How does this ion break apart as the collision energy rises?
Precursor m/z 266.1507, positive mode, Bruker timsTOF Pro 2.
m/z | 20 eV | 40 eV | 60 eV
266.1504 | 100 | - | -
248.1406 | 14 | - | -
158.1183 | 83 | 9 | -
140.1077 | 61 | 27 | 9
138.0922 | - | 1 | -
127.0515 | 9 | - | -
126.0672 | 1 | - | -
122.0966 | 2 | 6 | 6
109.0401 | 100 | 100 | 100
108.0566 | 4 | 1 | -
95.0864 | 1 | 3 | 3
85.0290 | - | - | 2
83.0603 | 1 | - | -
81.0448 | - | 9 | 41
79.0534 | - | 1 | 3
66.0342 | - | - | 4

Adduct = [M+H]+
Fragments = 248.1406 C13H18N3O2+; 158.1183 C8H16NO2+; 140.1077 C8H14NO+; 109.0401 C5H5N2O+; 81.0448 C4H5N2+
Formula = C13H19N3O3
Smiles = C(CC1CCCCN1C(=O)c1c[nH]c(C)n1)C(=O)O
